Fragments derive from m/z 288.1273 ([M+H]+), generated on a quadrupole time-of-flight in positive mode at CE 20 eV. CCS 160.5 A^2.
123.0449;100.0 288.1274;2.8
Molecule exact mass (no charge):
287.1191
Predicted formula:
C13H21NO4S
Identify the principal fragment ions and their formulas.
123.0449 C7H7O2+
Structure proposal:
CCS(=O)(=O)CC(C)N(C)C(=O)c1cc(C)oc1C
